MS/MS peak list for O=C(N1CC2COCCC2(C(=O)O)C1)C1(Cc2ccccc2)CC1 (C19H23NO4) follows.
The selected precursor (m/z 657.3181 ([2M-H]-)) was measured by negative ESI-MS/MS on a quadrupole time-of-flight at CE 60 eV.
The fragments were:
mass: 131.0863 174.0925 214.1245 254.1554 284.1664 328.1566
Int.: 2 42 2 12 100 94
ion: [C10H11-] [C11H12NO-] [C14H16NO-] [C17H20NO-] [C18H22NO2-] [C19H22NO4-]
Collision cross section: 254.0
